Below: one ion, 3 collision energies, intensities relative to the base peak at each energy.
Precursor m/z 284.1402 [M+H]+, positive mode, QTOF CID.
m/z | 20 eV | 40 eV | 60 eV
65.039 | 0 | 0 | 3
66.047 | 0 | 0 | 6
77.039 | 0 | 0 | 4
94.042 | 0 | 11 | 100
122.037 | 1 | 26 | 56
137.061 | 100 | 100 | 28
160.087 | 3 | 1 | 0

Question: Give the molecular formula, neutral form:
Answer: C16H17N3O2
Question: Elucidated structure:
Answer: COc1ccc(CN(C)c2nc(C)ccc2C#N)cc1O
Question: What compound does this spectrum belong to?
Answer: 2-{[(3-hydroxy-4-methoxyphenyl)methyl](methyl)amino}-6-methylpyridine-3-carbonitrile
